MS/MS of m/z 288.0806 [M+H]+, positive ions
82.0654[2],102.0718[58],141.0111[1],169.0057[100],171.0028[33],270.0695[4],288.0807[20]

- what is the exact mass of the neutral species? 287.0724
- Provide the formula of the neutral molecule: C13H15ClFNO3
- Label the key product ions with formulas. 270.0695 C13H14ClFNO2+; 102.0718 C5H9FN+
- What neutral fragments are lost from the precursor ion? H2O (water) to 270.0695
- Structure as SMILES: c1(OC)cc(C(=O)N2CC(F)CC2CO)ccc1Cl
- Instrument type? Bruker timsTOF Pro 2
- CE: 20 eV
- CCS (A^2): 163.8
